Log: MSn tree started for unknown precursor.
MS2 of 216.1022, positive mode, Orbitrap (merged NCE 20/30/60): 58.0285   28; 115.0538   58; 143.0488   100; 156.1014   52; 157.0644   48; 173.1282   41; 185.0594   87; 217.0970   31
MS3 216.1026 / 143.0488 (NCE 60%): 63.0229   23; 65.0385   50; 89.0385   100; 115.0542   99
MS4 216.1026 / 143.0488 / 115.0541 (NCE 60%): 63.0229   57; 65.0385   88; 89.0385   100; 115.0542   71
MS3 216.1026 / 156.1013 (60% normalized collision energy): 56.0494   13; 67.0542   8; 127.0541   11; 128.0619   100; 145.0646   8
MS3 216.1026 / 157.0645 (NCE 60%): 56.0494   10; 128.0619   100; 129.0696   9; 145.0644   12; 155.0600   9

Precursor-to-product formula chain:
C13H14NO2+, minus C3H7NO gives C10H7O+, minus CO gives C9H7+
C13H14NO2+, minus C5 gives C8H14NO2+
C13H14NO2+, minus C2H5NO gives C11H9O+
ADDUCT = [M+H-H2O]+
FORMULA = C13H15NO3
SMILES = CN1C(=O)CCC(C(=O)O)C1c1ccccc1
